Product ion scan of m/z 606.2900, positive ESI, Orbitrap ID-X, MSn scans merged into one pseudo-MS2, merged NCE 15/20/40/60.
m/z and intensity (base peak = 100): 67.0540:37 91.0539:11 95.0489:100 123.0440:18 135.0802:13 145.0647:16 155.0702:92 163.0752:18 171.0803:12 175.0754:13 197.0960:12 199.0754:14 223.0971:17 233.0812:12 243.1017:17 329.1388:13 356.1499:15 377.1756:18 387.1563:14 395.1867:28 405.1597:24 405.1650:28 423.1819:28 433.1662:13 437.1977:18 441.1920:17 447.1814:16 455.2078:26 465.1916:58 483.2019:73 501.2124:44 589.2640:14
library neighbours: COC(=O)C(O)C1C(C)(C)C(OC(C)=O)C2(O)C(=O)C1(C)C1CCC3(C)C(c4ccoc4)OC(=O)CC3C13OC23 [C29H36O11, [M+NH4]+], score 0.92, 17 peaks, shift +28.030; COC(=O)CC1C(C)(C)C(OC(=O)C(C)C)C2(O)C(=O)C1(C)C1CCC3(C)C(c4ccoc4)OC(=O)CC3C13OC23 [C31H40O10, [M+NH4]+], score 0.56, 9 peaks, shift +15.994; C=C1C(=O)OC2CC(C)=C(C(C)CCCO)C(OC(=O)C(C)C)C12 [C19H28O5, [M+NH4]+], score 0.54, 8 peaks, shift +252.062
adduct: [M+NH4]+
formula: C31H40O11
smiles: COC(=O)C(O)C1C(C)(C)C(OC(=O)C(C)C)C2(O)C(=O)C1(C)C1CCC3(C)C(c4ccoc4)OC(=O)CC3C13OC23
reported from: Swietenia humilis, Swietenia macrophylla
